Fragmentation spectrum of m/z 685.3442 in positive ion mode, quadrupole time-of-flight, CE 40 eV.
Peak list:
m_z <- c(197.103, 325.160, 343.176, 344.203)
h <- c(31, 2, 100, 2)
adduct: [2M+H]+
neutral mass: 342.1692
formula: C18H22N4O3
smiles: Cc1ccc(C)c(CC(=O)N2CC3COCC3(c3nnc(N)o3)C2)c1
